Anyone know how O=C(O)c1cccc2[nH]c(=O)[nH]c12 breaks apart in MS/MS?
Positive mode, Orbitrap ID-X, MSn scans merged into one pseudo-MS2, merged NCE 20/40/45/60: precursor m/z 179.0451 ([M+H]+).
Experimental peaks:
peaks = {50.015: 4, 51.023: 43, 52.018: 5, 54.034: 4, 78.034: 45, 95.060: 24, 105.045: (100, "C6H5N2+"), 123.055: 13, 151.050: (29, "C7H7N2O2+"), 161.035: (31, "C8H5N2O2+"), 179.045: (93, "C8H7N2O3+")}
